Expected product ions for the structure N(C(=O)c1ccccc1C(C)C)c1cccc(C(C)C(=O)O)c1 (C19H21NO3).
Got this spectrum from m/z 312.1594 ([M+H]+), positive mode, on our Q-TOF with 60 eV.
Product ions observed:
strong (>30%): 129.071 128.063 127.055
medium (5-30%): 91.055 117.071 115.055 147.082
weak (<5%): 103.055 132.058 119.086 77.040 222.093 145.066 131.051 105.071
CCS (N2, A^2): 177.3
